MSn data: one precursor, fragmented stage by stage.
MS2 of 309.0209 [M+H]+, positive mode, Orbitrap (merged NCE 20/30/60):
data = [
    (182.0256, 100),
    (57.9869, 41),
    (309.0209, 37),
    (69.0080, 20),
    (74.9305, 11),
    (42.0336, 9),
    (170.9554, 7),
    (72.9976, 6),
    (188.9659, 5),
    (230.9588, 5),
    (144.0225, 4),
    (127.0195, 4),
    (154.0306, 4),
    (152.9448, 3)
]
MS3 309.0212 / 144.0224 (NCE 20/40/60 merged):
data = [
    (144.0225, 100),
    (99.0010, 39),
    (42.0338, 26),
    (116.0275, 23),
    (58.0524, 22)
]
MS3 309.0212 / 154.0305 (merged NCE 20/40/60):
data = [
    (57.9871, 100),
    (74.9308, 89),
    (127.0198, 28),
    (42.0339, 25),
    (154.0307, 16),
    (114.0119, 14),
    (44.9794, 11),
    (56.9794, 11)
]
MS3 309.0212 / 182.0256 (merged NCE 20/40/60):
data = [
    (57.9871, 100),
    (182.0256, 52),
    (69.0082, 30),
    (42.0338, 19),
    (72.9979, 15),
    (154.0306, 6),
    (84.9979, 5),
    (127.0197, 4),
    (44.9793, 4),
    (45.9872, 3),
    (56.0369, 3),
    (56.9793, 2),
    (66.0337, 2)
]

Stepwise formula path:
C12H10ClN4O2S+, minus C7H4ClO2 gives C5H6N4S+
C12H10ClN4O2S+, minus C6H4ClO gives C6H6N4OS+
- Write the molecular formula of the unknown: C12H9ClN4O2S
- Propose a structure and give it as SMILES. Cc1nnc2sc(COc3ccccc3Cl)nn2c1=O
